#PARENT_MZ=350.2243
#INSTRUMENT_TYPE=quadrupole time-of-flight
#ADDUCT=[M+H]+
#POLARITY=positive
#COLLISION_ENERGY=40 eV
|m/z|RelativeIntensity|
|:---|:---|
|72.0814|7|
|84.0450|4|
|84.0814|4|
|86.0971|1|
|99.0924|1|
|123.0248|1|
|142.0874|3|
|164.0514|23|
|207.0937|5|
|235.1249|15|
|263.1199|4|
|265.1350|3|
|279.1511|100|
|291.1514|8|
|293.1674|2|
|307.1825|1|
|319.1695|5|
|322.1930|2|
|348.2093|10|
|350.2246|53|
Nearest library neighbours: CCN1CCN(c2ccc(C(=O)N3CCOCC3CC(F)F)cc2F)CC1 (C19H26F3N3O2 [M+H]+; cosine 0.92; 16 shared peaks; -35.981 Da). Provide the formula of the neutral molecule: C19H28FN3O2. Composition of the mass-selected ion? C19H29FN3O2+. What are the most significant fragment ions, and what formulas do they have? 319.1695 C17H22FN3O2+, 291.1514 C16H20FN2O2+, 279.1511 C15H20FN2O2+, 263.1199 C14H16FN2O2+, 235.1249 C13H16FN2O+, 207.0937 C11H12FN2O+, 164.0514 C9H7FNO+, 72.0814 C4H10N+. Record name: 4-[4-(4-ethylpiperazin-1-yl)-3-fluorobenzoyl]-2,6-dimethylmorpholine. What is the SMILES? CCN1CCN(c2ccc(C(=O)N3CC(C)OC(C)C3)cc2F)CC1.
